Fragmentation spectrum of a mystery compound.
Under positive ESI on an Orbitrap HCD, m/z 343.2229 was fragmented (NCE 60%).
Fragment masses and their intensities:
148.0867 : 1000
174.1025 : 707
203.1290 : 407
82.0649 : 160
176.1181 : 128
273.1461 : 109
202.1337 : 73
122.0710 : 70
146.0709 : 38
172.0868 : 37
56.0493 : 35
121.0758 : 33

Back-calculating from [M+H]+, 343.2229 - 1.0073 yields a neutral mass of 342.2156 Da.
15 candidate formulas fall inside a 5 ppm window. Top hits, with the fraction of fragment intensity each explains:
C17H30N2O5 +0.4 ppm, 8%
C18H34N2S2 -2.1 ppm, 8%
C18H26N6O -3.5 ppm, 96%
The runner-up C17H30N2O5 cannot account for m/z 148.0867, which C18H26N6O explains as C8H10N3+.
C18H26N6O was retained as the molecular formula: -3.5 ppm, RDBE 9, best fragment agreement.
Interpreting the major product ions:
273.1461 C13H17N6O+, loss of C5H10
203.1290 C11H15N4+, loss of C7H12N2O
202.1337 C12H16N3+, loss of C6H11N3O
176.1181 C10H14N3+, loss of C8H13N3O
174.1025 C10H12N3+, loss of C8H15N3O
148.0867 C8H10N3+, loss of C10H17N3O
146.0709 C8H8N3+, loss of C10H19N3O
122.0710 C6H8N3+, loss of C12H19N3O
82.0649 C5H8N+, loss of C13H19N5O
Candidate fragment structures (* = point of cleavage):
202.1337 *CCN(CC*)c1cc(C2CCC2)ncn1
148.0867 *N(*)c1cc(C2CCC2)ncn1
146.0709 *N(*)c1cc(C2CCC2)ncn1
With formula C18H26N6O, the structure that explains the spectrum is c1nc(C2CCC2)cc(N2CCN(Cc3nc(C(C)C)no3)CC2)n1.
Isomers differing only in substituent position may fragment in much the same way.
